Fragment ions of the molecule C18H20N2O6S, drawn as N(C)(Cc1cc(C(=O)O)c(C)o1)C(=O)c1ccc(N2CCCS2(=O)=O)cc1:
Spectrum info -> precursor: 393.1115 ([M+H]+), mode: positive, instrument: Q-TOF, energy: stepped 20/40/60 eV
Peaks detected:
# abundant (above 30% of base peak)
121.0294 [C7H5O2+] 139.0400 [C7H7O3+] 224.0387 [C10H10NO3S+] 255.0808 [C11H15N2O3S+]
# less abundant (5-30%)
106.0661 [C7H8N+] 132.0454 [C8H6NO+]
# low abundance (below 5%)
79.0188 [C5H3O+] 393.1129 [C18H21N2O6S+]
Collision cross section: 197.3
